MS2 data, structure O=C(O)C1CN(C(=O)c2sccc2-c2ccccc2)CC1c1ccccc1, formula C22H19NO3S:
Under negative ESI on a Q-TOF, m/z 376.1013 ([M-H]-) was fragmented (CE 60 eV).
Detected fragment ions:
Intense (30-100%): [159.027 133.011]
Moderate (5-30%): [117.070]
Collision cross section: 200.4
